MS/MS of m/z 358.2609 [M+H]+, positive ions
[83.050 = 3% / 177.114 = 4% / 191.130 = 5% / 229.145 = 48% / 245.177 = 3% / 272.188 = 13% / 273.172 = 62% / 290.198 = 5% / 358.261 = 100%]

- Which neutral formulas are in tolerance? C20H31N5O (+2.1 ppm), C14H33F2N5O3 (-4.3 ppm), C19H35NO5 (+5.9 ppm); 11 CHNOPSFCl formulas within 10 ppm
- From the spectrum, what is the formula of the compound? C20H31N5O
- Structure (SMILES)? O=C(CC1CCN(c2cc(N3CCCC3)ncn2)CC1)NC1CCCC1
- Which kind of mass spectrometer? Bruker timsTOF Pro 2
- Which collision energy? 40 eV
- Collision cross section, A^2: 201.7
